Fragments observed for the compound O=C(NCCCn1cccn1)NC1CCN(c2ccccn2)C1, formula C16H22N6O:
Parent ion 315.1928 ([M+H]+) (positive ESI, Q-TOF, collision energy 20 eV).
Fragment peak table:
190.098  1.00
164.119  0.37
315.193  0.22
152.083  0.21
126.103  0.07
109.077  0.06
147.093  0.02
Collision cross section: 168.6
